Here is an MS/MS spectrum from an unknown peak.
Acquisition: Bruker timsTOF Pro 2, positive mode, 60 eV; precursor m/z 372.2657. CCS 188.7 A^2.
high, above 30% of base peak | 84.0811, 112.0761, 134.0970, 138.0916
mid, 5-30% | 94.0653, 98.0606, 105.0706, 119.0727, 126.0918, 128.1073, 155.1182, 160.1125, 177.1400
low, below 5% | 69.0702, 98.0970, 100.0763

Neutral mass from [M+H]+: 372.2657 - 1.0073 = 371.2584 Da.
Mass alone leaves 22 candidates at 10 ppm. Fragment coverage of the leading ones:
C19H34FN3O3 0.0 ppm, 97%
C22H33N3O2 +3.1 ppm, 100%
C15H30FN9O +7.2 ppm, 100%
Tied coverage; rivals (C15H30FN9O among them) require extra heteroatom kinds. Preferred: C22H33N3O2, +3.1 ppm, RDBE 8.
Fragment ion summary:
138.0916 C8H12NO+, loss of C14H22N2O
134.0970 C9H12N+, loss of C13H22N2O2
126.0918 C7H12NO+, loss of C15H22N2O
112.0761 C6H10NO+, loss of C16H24N2O
84.0811 C5H10N+, loss of C17H24N2O2; tetrahydropyridinium (piperidine type)
Annotated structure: 2-methyl-1-[3-(4-methyl-2-phenylpiperazine-1-carbonyl)piperidin-1-yl]butan-1-one (C22H33N3O2), CCC(C)C(=O)N1CCCC(C(=O)N2CCN(C)CC2c2ccccc2)C1
